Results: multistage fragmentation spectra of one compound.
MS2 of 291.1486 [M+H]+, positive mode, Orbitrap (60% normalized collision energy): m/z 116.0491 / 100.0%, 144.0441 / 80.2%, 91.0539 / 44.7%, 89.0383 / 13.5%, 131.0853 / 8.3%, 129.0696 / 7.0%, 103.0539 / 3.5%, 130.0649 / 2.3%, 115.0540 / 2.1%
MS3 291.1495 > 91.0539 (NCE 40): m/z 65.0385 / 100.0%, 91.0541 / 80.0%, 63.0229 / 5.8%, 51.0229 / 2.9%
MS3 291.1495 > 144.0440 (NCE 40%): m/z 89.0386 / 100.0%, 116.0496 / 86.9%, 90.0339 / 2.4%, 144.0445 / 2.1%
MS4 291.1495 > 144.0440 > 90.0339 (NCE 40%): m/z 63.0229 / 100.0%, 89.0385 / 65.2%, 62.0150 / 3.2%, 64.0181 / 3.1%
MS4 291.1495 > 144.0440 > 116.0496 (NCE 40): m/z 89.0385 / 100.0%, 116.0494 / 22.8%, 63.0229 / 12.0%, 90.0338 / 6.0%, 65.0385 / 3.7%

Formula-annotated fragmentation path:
C19H19N2O+ -(C12H12N2O)-> C7H7+
C19H19N2O+ -(C10H13N)-> C9H6NO+ -(C3H2O)-> C6H4N+
C19H19N2O+ -(C10H13N)-> C9H6NO+ -(CO)-> C8H6N+
FORMULA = C19H18N2O
SMILES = Cc1c(C#N)cccc1C(=O)N1CCC(c2ccccc2)C1
